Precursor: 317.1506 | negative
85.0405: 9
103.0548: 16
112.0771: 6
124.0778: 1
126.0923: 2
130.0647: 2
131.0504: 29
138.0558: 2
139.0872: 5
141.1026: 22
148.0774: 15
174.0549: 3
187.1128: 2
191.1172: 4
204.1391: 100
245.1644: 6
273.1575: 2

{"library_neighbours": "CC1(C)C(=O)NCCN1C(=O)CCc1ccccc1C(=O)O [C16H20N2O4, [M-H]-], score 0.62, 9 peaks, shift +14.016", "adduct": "[M-H]-", "formula": "C17H22N2O4", "smiles": "CC(C)C1C(=O)NCCN1C(=O)CCc1ccc(C(=O)O)cc1", "instrument": "Bruker timsTOF Pro 2", "collision_energy": "40 eV", "ccs": "183.2"}
